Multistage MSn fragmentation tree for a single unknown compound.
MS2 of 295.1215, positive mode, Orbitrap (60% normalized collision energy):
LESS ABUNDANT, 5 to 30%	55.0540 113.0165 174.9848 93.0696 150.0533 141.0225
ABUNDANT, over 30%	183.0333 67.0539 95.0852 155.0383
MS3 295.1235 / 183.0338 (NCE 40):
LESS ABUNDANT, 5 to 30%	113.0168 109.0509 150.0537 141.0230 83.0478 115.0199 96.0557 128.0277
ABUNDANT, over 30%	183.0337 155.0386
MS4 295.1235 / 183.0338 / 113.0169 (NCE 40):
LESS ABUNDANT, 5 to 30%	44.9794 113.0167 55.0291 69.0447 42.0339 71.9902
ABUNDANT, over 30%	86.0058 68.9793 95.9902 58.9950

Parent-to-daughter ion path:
C13H19N4O2S+, minus C7H12O gives C6H7N4OS+
{"adduct": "[M+H]+", "formula": "C13H18N4O2S", "smiles": "CC1CC(Nc2ncc3c(n2)SCC(=O)N3)CCC1O"}
